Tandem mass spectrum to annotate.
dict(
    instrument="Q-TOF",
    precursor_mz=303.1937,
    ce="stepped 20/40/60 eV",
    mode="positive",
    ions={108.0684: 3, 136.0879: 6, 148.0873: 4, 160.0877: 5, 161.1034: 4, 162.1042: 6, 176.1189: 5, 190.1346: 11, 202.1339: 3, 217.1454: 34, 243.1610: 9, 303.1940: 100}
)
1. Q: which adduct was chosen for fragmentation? [M+H]+
2. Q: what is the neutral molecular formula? C15H22N6O
3. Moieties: methoxy; aniline nitrogen; piperidine; pyrimidine
4. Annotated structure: C1CCCN(c2cc(C)nc(C)n2)C1c1nc(COC)n[nH]1
